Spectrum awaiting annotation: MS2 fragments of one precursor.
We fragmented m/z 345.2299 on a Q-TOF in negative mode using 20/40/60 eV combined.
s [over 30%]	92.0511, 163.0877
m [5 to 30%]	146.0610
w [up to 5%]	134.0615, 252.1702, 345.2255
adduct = [M-H]-
formula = C19H30N4O2
smiles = CC(C)CN1CCC(CNC(=O)NCCC(=O)Nc2ccccc2)C1
